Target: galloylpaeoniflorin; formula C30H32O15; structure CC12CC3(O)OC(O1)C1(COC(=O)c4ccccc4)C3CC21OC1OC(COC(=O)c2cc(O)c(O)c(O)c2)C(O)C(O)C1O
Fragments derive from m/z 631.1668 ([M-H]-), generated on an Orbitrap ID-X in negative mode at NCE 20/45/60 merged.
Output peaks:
**+++ (>30%)** 121.0288; 125.0236; 169.0133; 271.0449; 313.0554
**++ (5-30%)** 123.0081; 124.0159; 149.0600; 151.0028; 168.0056; 177.0548; 211.0239; 241.0345; 399.0922; 631.1673
**+ (<5%)** 71.0132; 101.0238; 107.0132; 141.0185; 273.0391
